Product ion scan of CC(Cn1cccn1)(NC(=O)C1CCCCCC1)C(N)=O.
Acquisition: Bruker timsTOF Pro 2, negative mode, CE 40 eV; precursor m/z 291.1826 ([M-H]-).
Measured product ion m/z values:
- 67.0296 : 58 C3H3N2-
- 105.0483 : 2
- 139.1128 : 36
- 140.1082 : 81 C8H14NO-
- 150.0683 : 11 C7H8N3O-
- 167.0941 : 13 C7H11N4O-
- 180.1400 : 100 C11H18NO-
- 191.1185 : 3 C11H15N2O-
- 205.1235 : 2
- 205.1325 : 4
- 246.1621 : 6 C14H20N3O-
- 273.1725 : 8 C15H21N4O-
Collision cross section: 170.5
